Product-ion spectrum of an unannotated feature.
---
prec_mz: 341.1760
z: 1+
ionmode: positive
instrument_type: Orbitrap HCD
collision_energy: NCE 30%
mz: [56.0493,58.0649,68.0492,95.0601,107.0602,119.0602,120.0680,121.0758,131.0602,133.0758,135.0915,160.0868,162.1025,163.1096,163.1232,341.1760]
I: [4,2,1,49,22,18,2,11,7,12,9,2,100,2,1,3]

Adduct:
[M+H]+
Label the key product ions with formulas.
162.1025 C9H12N3+; 133.0758 C8H9N2+; 119.0602 C7H7N2+; 107.0602 C6H7N2+; 95.0601 C5H7N2+
m/z 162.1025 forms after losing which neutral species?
C13H9N
Which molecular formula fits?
C22H20N4
double_bond_equivalents:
15
Report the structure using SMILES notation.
c1cccc2c1-c1ccccc1C2=NN1CCN(c2ccccn2)CC1
